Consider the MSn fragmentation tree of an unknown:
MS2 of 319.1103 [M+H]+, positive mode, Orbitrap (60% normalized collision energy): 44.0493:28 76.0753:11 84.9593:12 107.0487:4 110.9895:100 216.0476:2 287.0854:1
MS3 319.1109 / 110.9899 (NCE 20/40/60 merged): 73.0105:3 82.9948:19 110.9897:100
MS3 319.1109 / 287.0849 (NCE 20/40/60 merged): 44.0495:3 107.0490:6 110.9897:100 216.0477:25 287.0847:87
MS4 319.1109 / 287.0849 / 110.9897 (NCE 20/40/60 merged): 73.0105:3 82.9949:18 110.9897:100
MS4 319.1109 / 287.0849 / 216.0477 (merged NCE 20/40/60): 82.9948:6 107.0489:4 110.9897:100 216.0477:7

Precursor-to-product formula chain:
C16H19N2O3S+, minus C11H16N2O2 gives C5H3OS+
C16H19N2O3S+, minus CH4O gives C15H15N2O2S+, minus C10H12N2O gives C5H3OS+
C16H19N2O3S+, minus CH4O gives C15H15N2O2S+, minus C3H5NO gives C12H10NOS+
formula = C16H18N2O3S
smiles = COCCNC(=O)Cc1ccc(NC(=O)c2ccsc2)cc1
